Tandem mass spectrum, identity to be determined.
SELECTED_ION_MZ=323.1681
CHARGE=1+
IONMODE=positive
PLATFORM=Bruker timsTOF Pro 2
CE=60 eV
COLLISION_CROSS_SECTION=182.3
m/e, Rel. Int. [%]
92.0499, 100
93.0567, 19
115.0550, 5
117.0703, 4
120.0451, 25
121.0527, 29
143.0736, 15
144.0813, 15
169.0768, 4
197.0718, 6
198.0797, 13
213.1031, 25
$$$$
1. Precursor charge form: [M+H]+
2. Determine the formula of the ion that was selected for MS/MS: C16H21F2N4O+
3. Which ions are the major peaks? 213.1031 C13H13N2O+; 198.0797 C12H10N2O+; 197.0718 C12H9N2O+; 120.0451 C7H6NO+; 92.0499 C6H6N+
4. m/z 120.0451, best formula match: C7H6NO+
5. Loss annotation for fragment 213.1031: C3H8F2N2
6. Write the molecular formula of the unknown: C16H20F2N4O
7. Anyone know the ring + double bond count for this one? 8
8. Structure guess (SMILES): Cc1cc(C(=O)NCC(F)(F)CN)c(C)n1Cc1ccncc1
9. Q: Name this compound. N-(3-amino-2,2-difluoropropyl)-2,5-dimethyl-1-[(pyridin-4-yl)methyl]-1H-pyrrole-3-carboxamide
